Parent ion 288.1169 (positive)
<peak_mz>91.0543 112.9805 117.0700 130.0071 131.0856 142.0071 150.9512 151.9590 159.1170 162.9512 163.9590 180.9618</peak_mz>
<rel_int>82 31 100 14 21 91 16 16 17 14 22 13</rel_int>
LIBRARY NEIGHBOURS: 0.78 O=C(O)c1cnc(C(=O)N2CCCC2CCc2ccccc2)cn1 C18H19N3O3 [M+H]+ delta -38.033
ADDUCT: [M+H]+
FORMULA: C15H17N3OS
FRAGMENTS: 142.0071 C4H4N3OS+; 117.0700 C9H9+; 91.0543 C7H7+
SMILES: C1CCN(C(=O)c2cnsn2)C1CCc1ccccc1
INSTRUMENT: Orbitrap ID-X
COLLISION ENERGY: NCE 30%
